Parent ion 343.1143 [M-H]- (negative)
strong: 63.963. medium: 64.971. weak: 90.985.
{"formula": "C15H24N2O3S2", "fragments": "90.985 C2H3O2S-; 64.971 HO2S-; 63.963 O2S-", "smiles": "C(c1cccs1)C(C)NC(=O)N1CCC(C)(C)S(=O)(=O)CC1", "instrument": "Bruker timsTOF Pro 2", "collision_energy": "60 eV", "ccs": "178.3"}
